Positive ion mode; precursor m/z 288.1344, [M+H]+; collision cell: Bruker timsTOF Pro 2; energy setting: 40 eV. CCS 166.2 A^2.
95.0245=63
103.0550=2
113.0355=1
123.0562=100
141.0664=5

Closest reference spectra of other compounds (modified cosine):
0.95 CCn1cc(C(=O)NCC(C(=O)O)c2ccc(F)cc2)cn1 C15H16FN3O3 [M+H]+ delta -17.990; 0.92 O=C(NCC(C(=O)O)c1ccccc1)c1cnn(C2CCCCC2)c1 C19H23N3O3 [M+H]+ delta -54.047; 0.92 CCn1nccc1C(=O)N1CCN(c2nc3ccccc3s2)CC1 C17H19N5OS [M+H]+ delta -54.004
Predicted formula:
C15H17N3O3
Exercise: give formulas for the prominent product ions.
123.0562 C6H7N2O+, 95.0245 C4H3N2O+
Hydrogen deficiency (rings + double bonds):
9
Can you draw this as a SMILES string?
c1(C(=O)NCC(C(=O)O)c2ccccc2)cnn(CC)c1
